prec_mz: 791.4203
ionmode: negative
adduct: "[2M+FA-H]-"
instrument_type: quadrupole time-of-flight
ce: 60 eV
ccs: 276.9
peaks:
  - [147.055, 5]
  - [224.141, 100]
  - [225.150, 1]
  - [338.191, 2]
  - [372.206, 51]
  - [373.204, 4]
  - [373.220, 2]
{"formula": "C19H27N5O3", "groups": "amide, urea, benzene ring, piperidine, pyrrolidine", "smiles": "NC(=O)Nc1ccc(CNC(=O)C2CCN(C(=O)N3CCCC3)CC2)cc1"}
